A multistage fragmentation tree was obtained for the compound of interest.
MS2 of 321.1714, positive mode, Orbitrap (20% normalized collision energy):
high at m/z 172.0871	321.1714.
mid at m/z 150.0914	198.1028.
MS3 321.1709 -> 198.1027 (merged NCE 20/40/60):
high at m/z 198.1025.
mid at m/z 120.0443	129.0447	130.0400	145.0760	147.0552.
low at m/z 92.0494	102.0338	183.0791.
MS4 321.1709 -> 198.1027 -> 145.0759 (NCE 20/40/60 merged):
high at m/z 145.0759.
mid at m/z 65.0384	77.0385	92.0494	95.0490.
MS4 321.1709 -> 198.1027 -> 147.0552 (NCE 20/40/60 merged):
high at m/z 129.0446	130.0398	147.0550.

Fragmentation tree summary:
C19H21N4O+ -(C7H9NO)-> C12H12N3+ -(C3H3N)-> C9H9N2+
Name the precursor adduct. [M+H]+. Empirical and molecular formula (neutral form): C19H20N4O. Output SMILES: COc1ccccc1N1CCN(c2cnc3ccccc3n2)CC1. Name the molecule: 2-[4-(2-methoxyphenyl)piperazin-1-yl]quinoxaline.
